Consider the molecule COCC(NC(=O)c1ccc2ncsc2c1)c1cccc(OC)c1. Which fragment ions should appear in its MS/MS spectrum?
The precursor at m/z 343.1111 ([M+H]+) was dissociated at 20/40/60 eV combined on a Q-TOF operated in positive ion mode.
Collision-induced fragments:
peak, mz, norm. int.
1, 105.0701, 333
2, 118.0418, 123
3, 121.0653, 141
4, 133.0653, 209
5, 134.0064, 426
6, 135.0808, 239
7, 136.0218, 161
8, 162.0018, 793
9, 165.0916, 999
10, 179.0281, 419
11, 311.0857, 172
12, 343.1108, 220
CCS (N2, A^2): 184.4
